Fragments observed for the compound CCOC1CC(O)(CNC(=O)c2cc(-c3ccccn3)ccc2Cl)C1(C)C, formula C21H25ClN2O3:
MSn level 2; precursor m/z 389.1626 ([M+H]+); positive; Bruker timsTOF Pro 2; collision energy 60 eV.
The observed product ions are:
188.0267 | 100; 153.0580 | 16; 216.0219 | 10; 190.0425 | 5
Ion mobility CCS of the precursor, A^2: 195.1
